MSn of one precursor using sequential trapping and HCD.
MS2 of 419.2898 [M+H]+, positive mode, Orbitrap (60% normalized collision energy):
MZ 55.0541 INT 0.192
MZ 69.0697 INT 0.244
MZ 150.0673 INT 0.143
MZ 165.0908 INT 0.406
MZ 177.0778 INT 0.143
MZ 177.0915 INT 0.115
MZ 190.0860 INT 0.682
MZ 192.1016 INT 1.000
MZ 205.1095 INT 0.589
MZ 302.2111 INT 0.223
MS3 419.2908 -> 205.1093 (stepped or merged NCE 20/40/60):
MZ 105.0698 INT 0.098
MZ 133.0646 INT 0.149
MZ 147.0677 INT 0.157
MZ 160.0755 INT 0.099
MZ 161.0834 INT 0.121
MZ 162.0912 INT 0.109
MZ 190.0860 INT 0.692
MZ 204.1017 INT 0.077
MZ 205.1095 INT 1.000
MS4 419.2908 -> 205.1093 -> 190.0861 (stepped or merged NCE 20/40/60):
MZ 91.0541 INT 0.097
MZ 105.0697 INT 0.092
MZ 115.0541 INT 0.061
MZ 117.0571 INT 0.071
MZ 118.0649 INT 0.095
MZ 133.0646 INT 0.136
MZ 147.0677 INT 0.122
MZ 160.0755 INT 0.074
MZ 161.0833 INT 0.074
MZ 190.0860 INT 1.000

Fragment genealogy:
C24H39N2O4+ -(C12H24NO2)-> C12H15NO2+ -(CH3)-> C11H12NO2+
{"formula": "C24H38N2O4", "class": "Organic acids and derivatives / Carboxylic acids and derivatives", "smiles": "COc1cc2c(cc1OC)C1CC(OC(=O)C(N)C(C)C)C(CC(C)C)CN1CC2", "name": "Valbenazine"}
